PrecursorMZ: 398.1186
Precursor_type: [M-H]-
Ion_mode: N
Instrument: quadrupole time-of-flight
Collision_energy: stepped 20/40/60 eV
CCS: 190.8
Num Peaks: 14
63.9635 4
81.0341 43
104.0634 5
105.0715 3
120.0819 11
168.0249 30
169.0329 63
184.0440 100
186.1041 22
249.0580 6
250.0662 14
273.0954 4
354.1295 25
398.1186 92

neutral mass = 399.1253
precursor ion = C20H20N3O4S-
fragments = 354.1295 C19H20N3O2S-, 186.1041 C11H12N3-, 184.0440 C8H10NO2S-, 169.0329 C8H9O2S-, 104.0634 C8H8-, 63.9635 O2S-
neutral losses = CO2 (carbon dioxide) to 354.1295
formula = C20H21N3O4S
rdbe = 12
groups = carboxylic acid, aniline nitrogen, sulfonamide, benzene ring, pyrazole
smiles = Cc1cc(S(=O)(=O)Nc2ccn(C(C)c3ccccc3)n2)cc(C(=O)O)c1C
